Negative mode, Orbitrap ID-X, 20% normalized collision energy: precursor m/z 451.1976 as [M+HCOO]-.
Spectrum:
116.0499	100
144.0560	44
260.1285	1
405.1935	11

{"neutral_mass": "406.2005", "formula": "C23H26N4O3", "fragments": "144.0560 C8H6N3-; 116.0499 C8H6N-", "smiles": "C1C2=C(C(=O)CC1(C)C)C(c1cn(-c3ccccc3)nn1)C(C(=O)OCC)=C(C)N2"}
